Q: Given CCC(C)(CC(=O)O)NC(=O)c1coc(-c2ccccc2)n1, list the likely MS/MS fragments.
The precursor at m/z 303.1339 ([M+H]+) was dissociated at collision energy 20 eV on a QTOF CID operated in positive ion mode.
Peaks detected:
# MZ,Height
97.0653,147
172.0397,480
189.0663,1000
190.0507,24
243.1137,257
285.1246,109
303.1342,26
